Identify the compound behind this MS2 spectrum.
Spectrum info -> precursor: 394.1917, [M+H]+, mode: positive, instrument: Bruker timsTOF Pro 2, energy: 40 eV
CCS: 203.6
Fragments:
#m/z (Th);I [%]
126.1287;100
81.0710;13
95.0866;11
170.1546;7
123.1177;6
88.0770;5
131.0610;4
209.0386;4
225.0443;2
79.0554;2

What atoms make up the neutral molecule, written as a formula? C18H27N5O3S
Assigned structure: CS(=O)(=O)c1ccc(-n2nnnc2CNC(CCO)C2CCCCC2)cc1
